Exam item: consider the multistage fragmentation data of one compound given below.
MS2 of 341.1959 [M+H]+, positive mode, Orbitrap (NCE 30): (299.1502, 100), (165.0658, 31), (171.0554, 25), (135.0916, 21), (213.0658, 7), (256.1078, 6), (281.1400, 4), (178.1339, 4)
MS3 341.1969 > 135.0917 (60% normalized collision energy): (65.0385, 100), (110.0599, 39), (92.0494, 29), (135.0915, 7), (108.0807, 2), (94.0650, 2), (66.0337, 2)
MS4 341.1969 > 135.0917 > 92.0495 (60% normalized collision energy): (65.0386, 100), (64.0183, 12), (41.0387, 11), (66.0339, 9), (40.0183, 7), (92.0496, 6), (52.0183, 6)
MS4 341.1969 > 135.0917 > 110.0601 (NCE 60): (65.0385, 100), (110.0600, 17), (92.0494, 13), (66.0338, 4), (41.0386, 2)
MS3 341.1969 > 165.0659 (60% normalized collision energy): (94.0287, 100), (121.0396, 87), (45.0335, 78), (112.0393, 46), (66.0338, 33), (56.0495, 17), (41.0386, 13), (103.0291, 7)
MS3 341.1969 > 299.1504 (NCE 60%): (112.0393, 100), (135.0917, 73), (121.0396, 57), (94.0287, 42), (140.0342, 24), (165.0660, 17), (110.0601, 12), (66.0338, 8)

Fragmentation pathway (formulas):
C19H25N4O2+ -(C11H14N2O2)-> C8H11N2+ -(C2H5N)-> C6H6N+
C19H25N4O2+ -(C11H16N2)-> C8H9N2O2+
C19H25N4O2+ -(C3H6)-> C16H19N4O2+
Q: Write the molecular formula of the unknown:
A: C19H24N4O2
Q: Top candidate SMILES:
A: Cc1ccnc(N2CCN(C(=O)c3cccc(OC(C)C)n3)CC2)c1
